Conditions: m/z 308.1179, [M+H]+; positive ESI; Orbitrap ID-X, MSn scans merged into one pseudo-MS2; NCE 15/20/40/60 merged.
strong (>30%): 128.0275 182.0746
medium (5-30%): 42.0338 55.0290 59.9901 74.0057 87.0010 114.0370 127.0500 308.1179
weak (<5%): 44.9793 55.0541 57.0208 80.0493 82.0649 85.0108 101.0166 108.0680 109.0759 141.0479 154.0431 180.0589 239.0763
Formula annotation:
C13H17N5O2S
Which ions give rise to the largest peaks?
182.0746 C8H12N3S+; 128.0275 C4H6N3S+; 127.0500 C5H7N2O2+; 87.0010 C2H3N2S+; 42.0338 C2H4N+
Proposed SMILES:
COc1cnc(OC2CCN(c3nc(C)ns3)CC2)nc1
